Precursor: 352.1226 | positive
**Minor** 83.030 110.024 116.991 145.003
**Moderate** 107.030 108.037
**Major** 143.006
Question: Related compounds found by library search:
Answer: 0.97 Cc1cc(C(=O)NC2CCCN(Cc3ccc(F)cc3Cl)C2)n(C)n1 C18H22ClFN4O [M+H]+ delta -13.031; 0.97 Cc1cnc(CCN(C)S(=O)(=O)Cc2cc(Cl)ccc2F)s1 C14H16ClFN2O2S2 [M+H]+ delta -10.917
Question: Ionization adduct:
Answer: [M+H]+
Question: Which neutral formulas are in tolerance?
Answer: C17H19ClFN3O2 (+1.0 ppm), C15H15F2N5O3 (+2.9 ppm), C10H24ClF2N5S2 (+6.7 ppm), C10H18FN7O4S (+8.0 ppm), C9H20ClF2N5O5 (+9.2 ppm); 76 CHNOPSFCl formulas within 10 ppm
Question: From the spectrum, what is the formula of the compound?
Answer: C17H19ClFN3O2
Question: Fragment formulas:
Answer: 143.006 C7H5ClF+; 108.037 C7H5F+; 107.030 C7H4F+
Question: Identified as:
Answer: N-{1-[(2-chloro-4-fluorophenyl)methyl]piperidin-3-yl}-5-methyl-1,2-oxazole-3-carboxamide
Question: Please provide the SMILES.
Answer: C(=O)(NC1CCCN(Cc2ccc(F)cc2Cl)C1)c1cc(C)on1
Question: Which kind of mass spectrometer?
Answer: Bruker timsTOF Pro 2
Question: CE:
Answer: 60 eV
Question: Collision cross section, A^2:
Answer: 183.8
